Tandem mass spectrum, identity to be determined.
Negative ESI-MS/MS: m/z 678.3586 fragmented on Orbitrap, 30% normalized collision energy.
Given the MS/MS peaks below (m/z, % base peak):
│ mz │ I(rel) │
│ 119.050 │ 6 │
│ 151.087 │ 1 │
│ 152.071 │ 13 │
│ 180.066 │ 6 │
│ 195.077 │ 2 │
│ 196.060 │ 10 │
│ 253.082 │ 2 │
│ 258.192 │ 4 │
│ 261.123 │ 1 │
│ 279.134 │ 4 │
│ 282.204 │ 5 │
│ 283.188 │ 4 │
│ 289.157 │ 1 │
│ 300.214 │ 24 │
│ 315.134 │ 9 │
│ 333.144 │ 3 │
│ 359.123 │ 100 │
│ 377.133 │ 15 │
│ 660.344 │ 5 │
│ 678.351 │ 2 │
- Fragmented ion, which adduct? [M-H]-
- What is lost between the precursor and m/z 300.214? C18H22N2O7
- So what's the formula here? C30H49N9O9
- Degree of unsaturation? 11
- Which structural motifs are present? carboxylic acid; amide; phenol; primary amine; guanidine; benzene ring
- What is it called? Thymopentin
- Assigned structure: C(CCCCN)(NC(=O)C(N)CCCN=C(N)N)C(=O)NC(CC(=O)O)C(=O)NC(C(=O)NC(Cc1ccc(O)cc1)C(=O)O)C(C)C
